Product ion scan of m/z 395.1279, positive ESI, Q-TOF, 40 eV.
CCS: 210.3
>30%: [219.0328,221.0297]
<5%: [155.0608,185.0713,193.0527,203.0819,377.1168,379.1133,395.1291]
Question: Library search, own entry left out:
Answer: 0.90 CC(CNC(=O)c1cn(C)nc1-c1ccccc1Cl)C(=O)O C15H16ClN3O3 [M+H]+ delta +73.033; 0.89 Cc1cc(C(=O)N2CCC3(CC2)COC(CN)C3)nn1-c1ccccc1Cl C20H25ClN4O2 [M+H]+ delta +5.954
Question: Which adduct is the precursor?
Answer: [M+H]+
Question: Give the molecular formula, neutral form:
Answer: C21H19ClN4O2
Question: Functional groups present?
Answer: amide; lactam; benzene ring; pyrazole; aryl chloride
Question: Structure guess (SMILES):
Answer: Cc1cn(-c2ccccc2Cl)nc1C(=O)Nc1ccc2c(c1)CCCC(=O)N2
